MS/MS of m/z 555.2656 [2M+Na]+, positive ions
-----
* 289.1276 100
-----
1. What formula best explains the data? C12H18N4O3
2. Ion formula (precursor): C24H36N8NaO6+
3. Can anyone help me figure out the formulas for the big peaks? 289.1276 C12H18N4NaO3+
4. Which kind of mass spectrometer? Bruker timsTOF Pro 2
5. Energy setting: 20 eV
6. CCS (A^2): 227.9
